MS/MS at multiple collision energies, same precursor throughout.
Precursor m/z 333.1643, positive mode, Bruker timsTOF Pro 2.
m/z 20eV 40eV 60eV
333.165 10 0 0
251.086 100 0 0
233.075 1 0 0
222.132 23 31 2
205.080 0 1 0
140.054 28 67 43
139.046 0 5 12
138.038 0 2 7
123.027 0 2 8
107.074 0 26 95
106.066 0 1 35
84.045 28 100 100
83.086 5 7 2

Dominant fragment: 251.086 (C12H15N2O2S+) at low energy, 84.045 (C4H6NO+) at high energy.
1. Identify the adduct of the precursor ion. [M+H]+
2. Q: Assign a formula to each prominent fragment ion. 251.086 C12H15N2O2S+, 222.132 C13H20NS+, 140.054 C7H10NS+, 139.046 C7H9NS+, 107.074 C7H9N+, 106.066 C7H8N+, 84.045 C4H6NO+
3. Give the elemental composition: C18H24N2O2S
4. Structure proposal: Cc1cc(SC2CCCCC2)ccc1NC(=O)C1CCC(=O)N1
